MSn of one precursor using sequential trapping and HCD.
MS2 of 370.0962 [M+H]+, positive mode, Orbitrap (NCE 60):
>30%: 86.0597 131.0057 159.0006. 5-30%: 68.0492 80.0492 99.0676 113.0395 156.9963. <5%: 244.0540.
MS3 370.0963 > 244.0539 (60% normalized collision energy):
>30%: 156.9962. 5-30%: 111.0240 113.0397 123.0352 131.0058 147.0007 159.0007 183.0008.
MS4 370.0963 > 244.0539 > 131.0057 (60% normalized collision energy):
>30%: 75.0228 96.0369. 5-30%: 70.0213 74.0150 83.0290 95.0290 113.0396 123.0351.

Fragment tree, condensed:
C16H18ClFN3O4+ -(C5H6N2O2)-> C11H12ClFNO2+ -(C5H7NO2)-> C6H5ClF+
1. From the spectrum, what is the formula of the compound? C16H17ClFN3O4
2. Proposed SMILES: CCc1nnc(C2CC(O)CN2C(=O)COc2ccc(F)c(Cl)c2)o1
